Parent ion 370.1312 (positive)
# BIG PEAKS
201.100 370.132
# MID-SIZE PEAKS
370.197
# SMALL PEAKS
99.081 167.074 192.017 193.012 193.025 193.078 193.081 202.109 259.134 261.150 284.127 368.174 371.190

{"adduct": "[M+Na]+", "candidate_formulas": "C16H21N5O2S (+1.1 ppm), C11H25NO11 (-2.3 ppm), C14H28Cl2FNO3 (-3.0 ppm), C13H20ClF2N7 (-4.9 ppm), C15H26Cl2F3N (+7.3 ppm); 63 CHNOPSFCl formulas within 10 ppm", "formula": "C16H21N5O2S", "fragments": "201.100 C10H14N2NaO+", "smiles": "CNC(=O)c1ccc(CN(C)C(=O)Nc2nnc(C(C)C)s2)cc1", "instrument": "Bruker timsTOF Pro 2", "collision_energy": "20 eV", "ccs": "185.3"}
